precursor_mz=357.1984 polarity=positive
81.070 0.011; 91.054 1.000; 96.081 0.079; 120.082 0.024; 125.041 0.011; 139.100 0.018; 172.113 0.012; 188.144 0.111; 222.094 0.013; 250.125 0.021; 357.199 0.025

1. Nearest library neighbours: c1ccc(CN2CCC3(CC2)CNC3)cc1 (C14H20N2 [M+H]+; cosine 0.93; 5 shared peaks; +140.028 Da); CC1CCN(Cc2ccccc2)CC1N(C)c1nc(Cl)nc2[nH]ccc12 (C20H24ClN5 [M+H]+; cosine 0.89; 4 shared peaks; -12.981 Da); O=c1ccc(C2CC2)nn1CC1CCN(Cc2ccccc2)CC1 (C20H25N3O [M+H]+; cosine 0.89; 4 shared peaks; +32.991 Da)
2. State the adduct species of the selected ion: [M+H]+
3. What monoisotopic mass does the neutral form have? 356.1900
4. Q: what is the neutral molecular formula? C21H25FN2O2
5. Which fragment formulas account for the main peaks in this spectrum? 96.081 C6H10N+; 91.054 C7H7+
6. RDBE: 10
7. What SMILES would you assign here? CC1CC(NC(=O)COc2ccc(F)cc2)CCN1Cc1ccccc1
8. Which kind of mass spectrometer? Bruker timsTOF Pro 2
9. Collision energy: 40 eV
10. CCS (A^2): 188.3
